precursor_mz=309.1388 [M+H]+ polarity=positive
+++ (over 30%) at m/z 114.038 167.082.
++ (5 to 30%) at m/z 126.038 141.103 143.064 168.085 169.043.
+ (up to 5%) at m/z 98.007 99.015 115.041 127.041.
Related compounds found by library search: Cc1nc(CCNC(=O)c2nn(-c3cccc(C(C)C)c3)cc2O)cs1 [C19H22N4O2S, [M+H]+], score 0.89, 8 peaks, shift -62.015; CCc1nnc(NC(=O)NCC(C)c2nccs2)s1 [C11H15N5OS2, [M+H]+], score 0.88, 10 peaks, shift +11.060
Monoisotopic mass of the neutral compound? 308.1307
Neutral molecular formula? C14H20N4O2S
Major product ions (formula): 169.043 C7H9N2OS+, 167.082 C8H11N2O2+, 143.064 C6H11N2S+, 126.038 C6H8NS+, 114.038 C5H8NS+
Please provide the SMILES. CC(C)(C)c1cc(NC(=O)NCC(C)c2nccs2)no1
Which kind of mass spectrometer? Bruker timsTOF Pro 2
Collision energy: 40 eV
Collision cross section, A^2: 178.6
